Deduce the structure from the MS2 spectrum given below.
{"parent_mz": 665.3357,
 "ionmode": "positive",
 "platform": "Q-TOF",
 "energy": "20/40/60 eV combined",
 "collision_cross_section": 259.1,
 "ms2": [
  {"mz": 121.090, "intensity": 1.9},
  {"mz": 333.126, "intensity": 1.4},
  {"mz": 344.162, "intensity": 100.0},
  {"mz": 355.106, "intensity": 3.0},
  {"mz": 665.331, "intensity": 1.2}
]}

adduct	[2M+Na]+
neutral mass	321.1729
precursor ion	C42H46N2NaO4+
fragments	344.162 C21H23NNaO2+
formula	C21H23NO2
rdbe	11
groups	amide; alcohol; benzene ring; piperidine; pyrrolidine
smiles	N1(C(=O)C(c2ccccc2)c2ccccc2)C2CCC1CC(O)C2
name	1-{3-hydroxy-8-azabicyclo[3.2.1]octan-8-yl}-2,2-diphenylethan-1-one
